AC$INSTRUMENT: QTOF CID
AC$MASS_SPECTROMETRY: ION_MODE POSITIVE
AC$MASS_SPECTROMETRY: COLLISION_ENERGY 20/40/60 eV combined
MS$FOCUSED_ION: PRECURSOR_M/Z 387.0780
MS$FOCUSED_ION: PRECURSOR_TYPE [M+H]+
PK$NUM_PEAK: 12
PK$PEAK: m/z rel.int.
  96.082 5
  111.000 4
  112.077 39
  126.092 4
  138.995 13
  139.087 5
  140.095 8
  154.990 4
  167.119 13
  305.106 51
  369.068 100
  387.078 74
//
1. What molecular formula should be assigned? C16H19ClN2O5S
2. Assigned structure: CN1CCC2(CCN(S(=O)(=O)c3ccc(C(=O)O)c(Cl)c3)CC2)C1=O
